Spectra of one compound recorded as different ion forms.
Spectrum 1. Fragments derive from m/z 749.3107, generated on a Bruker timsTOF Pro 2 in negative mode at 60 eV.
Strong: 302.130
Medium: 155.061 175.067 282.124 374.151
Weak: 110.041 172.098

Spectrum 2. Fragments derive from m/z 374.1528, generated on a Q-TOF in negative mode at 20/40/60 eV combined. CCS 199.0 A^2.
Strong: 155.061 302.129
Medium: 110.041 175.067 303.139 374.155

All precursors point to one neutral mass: 375.1590 from 749.3107 as [2M-H]-; 375.1601 from 374.1528 as [M-H]-.
1. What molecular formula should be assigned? C19H22FN3O4
2. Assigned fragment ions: from the [2M-H]- precursor, 302.130 C16H17FN3O2-, 282.124 C16H16N3O2-, 175.067 C10H8FN2-, 155.061 C10H7N2-
3. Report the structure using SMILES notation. c1(F)ccccc1-n1ncc(C(=O)N(CCC(=O)O)C2CCOCC2)c1C
4. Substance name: 3-{1-[1-(2-fluorophenyl)-5-methyl-1H-pyrazol-4-yl]-N-(oxan-4-yl)formamido}propanoic acid
